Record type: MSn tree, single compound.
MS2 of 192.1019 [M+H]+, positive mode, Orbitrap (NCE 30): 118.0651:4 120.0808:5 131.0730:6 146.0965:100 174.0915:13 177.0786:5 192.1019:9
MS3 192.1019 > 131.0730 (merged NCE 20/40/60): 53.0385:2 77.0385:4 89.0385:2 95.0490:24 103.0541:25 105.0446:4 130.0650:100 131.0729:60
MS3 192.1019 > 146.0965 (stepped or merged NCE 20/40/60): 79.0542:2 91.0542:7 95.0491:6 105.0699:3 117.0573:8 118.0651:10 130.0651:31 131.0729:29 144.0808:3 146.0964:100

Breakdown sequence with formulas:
C11H14NO2+ -(C2H5O2)-> C9H9N+
C11H14NO2+ -(CH2O2)-> C10H12N+
What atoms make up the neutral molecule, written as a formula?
C11H13NO2
Structure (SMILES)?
CN1CC(C(=O)O)Cc2ccccc21
Exam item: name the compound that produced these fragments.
1-methyl-1,2,3,4-tetrahydroquinoline-3-carboxylic acid
